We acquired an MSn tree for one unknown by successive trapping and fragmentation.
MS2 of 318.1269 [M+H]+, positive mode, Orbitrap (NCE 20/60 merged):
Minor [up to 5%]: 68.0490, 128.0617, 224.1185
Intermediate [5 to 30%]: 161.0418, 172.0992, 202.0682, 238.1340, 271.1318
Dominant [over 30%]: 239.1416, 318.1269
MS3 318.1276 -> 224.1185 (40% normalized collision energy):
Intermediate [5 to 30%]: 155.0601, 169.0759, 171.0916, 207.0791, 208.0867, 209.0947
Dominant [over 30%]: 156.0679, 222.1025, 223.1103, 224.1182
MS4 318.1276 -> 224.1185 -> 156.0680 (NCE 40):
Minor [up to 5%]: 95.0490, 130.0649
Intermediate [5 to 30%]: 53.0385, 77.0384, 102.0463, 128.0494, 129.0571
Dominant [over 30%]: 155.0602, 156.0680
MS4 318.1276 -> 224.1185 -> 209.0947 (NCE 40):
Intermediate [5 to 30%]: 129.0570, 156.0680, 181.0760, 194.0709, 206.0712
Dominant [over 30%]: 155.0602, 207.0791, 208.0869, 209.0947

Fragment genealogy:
C16H20N3O2S+ -(C2H6O2S)-> C14H14N3+ -(CH3)-> C13H11N3+
- Formula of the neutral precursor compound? C16H19N3O2S
- Structure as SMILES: CCc1cc(Nc2ccc(S(C)(=O)=O)cc2)nc(C2CC2)n1
